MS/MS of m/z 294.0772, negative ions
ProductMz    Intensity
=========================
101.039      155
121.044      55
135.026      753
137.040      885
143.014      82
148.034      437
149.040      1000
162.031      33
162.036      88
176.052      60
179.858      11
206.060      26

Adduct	[M-H]-
Neutral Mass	295.0856
Candidate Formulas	C9H14F5NO4 (+0.6 ppm), C14H14FNO5 (-3.8 ppm), C11H15F2NO6 (-7.7 ppm); 41 CHNOPSFCl formulas within 10 ppm
Formula	C14H14FNO5
Precursor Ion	C14H13FNO5-
Fragments	149.040 C9H6FO-; 148.034 C9H5FO-; 137.040 C8H6FO-; 135.026 C8H4FO-; 101.039 C8H5-
Groups	carboxylic acid; amide; benzene ring; morpholine; aryl fluoride
Smiles	O=C(O)C1CN(C(=O)C2Cc3cc(F)ccc3O2)CCO1
Instrument	Bruker timsTOF Pro 2
Collision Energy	60 eV
Ccs	236.9
